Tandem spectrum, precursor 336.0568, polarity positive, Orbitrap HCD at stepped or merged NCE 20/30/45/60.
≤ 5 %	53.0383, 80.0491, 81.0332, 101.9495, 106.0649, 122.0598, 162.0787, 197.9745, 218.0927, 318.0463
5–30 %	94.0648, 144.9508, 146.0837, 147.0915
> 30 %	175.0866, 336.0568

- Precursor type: [M+H]+
- Elemental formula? C15H14ClN3O2S
- Any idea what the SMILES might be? Cn1cc(-c2ccco2)nc1CCNC(=O)c1ccc(Cl)s1
